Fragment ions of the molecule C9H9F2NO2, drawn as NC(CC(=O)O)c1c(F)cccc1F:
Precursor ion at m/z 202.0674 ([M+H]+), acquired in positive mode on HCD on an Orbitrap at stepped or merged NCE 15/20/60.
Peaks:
MZ: 202.0673 185.0408 167.0302 143.0302 142.0462 123.0242 119.0493 115.0355 113.0398 95.0292 75.0229 65.0385 43.0178
Abundance: 19 19 2 100 7 23 3 9 13 3 28 2 3
ann: [C9H10F2NO2+] [C9H7F2O2+] [C9H5F2O+] - [C7H6F2N+] - - [C6H5F2+] - [C6H4F+] [C6H3+] - [C2H3O+]
